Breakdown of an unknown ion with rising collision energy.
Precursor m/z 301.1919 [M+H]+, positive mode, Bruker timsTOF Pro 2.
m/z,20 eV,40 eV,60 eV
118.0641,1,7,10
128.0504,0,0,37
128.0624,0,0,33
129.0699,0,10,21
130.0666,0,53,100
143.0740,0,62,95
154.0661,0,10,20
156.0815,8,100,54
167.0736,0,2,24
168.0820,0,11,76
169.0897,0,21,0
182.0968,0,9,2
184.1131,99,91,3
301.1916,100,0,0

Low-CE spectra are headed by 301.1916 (C18H25N2O2+); high-CE spectra are headed by 130.0666 (C9H8N+).
Q: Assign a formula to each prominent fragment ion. 184.1131 C13H14N+, 169.0897 C12H11N+, 168.0820 C12H10N+, 167.0736 C12H9N+, 156.0815 C11H10N+, 154.0661 C11H8N+, 143.0740 C10H9N+, 130.0666 C9H8N+. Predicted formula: C18H24N2O2. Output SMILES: O=C(O)CCCCN1CCCCC1c1cc2ccccc2[nH]1. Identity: 5-[2-(1H-indol-2-yl)piperidin-1-yl]pentanoic acid.
